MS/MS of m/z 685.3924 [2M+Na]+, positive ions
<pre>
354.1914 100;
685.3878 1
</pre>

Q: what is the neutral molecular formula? C17H25N5O2. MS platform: Bruker timsTOF Pro 2. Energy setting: stepped 20/40/60 eV. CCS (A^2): 260.9.
